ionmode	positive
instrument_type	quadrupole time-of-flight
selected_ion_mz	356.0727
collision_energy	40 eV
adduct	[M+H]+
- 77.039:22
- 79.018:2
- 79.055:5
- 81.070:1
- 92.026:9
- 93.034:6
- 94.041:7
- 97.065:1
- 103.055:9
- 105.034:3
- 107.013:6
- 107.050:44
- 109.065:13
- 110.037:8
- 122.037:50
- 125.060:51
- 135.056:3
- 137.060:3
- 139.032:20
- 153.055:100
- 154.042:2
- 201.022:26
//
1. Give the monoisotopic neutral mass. 355.0645
2. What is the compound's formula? C16H18ClNO4S
3. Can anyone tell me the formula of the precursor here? C16H19ClNO4S+
4. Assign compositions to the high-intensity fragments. 201.022 C8H9O4S+; 139.032 C8H8Cl+; 125.060 C7H9O2+; 107.050 C7H7O+; 77.039 C6H5+
5. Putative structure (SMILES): S(=O)(=O)(NCCc1ccc(Cl)cc1)c1ccc(OC)cc1OC
